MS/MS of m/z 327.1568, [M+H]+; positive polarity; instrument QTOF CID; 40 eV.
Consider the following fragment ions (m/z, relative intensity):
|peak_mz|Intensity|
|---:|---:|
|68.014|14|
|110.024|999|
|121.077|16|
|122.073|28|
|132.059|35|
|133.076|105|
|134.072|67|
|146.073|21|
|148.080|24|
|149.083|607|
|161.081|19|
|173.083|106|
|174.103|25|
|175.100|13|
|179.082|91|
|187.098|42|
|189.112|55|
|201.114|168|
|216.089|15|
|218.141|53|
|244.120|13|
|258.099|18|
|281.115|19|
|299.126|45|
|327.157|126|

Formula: C16H18N6O2
Smiles: Cc1cn2nc(NC3CCN(C(=O)c4ncoc4C)C3)ccc2n1
